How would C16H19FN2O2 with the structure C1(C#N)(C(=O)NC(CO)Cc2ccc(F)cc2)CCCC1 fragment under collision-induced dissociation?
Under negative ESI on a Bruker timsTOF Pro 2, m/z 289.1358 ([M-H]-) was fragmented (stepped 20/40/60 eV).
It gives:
30-100%: m/z 194.063 [C10H9FNO2-],289.136 [C16H18FN2O2-]
5-30%: m/z 94.066 [C6H8N-],92.051 [C6H6N-],84.009 [C3H2NO2-]
0-5%: m/z 109.046 [C7H6F-],137.072 [C7H9N2O-],166.068 [C9H9FNO-]
